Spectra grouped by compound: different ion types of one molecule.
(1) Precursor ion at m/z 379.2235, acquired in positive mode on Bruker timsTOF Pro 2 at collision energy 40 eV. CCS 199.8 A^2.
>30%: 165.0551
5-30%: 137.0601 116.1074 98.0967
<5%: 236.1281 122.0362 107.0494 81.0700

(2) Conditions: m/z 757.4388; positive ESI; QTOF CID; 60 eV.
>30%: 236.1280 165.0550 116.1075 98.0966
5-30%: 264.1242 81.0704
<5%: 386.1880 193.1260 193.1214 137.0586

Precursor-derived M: 378.2162 from 379.2235 as [M+H]+; 378.2158 from 757.4388 as [2M+H]+.
Elemental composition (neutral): C20H30N2O5
Can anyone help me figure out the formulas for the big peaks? from the [2M+H]+ precursor, 264.1242 C14H18NO4+; 236.1280 C13H18NO3+; 165.0550 C9H9O3+; 116.1075 C6H14NO+; 98.0966 C6H12N+
Which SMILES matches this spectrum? c1c(OC)cc(C(=O)NC(C(=O)NC2CCCCC2O)C(C)C)cc1OC
